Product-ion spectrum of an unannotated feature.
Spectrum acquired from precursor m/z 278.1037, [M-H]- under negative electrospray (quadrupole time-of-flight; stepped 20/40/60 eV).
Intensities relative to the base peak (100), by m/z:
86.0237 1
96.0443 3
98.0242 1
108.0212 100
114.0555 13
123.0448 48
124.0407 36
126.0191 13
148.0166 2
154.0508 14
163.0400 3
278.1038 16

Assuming [M-H]-, what neutral mass results? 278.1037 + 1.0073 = 279.1110 Da.
Candidates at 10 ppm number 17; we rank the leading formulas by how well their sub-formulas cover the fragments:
C14H17NO5 +1.1 ppm, 100%
C12H19F2NO2S +1.9 ppm, 100%
C8H18N5O4P +4.8 ppm, 100%
Equal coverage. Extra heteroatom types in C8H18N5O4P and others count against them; C14H17NO5 stands (+1.1 ppm, RDBE 7).
Fragments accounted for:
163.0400 C9H7O3-, loss of C5H9NO2
154.0508 C7H8NO3-, loss of C7H8O2
126.0191 C5H4NO3-, loss of C9H12O2
124.0407 C6H6NO2-, loss of C8H10O3
123.0448 C7H7O2-, loss of C7H9NO3
114.0555 C5H8NO2-, loss of C9H8O3
108.0212 C6H4O2-, loss of C8H12NO3
For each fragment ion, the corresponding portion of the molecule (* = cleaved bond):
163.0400 *C(=O)COc1ccccc1OC
154.0508 *CC(=O)NC1(C(=O)O)CCC1
124.0407 *C(=O)NC1(C(*)=O)CCC1
123.0448 *Oc1ccccc1OC
The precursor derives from 1-[2-(2-methoxyphenoxy)acetamido]cyclobutane-1-carboxylic acid (C14H17NO5), SMILES COc1ccccc1OCC(=O)NC1(C(=O)O)CCC1.
